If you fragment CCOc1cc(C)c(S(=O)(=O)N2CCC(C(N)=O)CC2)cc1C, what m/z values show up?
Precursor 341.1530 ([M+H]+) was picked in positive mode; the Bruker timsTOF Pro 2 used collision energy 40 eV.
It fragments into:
77.040:7 91.055:6 121.065:100 137.060:10 149.097:25 165.091:8 213.059:11
